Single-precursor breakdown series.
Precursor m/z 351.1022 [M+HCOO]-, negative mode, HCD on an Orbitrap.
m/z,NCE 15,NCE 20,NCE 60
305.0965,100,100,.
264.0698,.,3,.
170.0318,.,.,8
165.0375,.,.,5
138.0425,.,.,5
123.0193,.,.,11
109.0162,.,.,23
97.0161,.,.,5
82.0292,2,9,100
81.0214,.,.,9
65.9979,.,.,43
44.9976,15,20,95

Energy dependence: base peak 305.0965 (C15H17N2O3S-) at low CE -> 82.0292 (C4H4NO-) at high CE.
{"fragments": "305.0965 C15H17N2O3S-; 123.0193 C5H3N2O2-; 109.0162 C5H3NO2-; 82.0292 C4H4NO-; 65.9979 C3NO-", "formula": "C15H18N2O3S", "smiles": "Cc1oncc1C(=O)NCC1(c2cccs2)CCOCC1"}
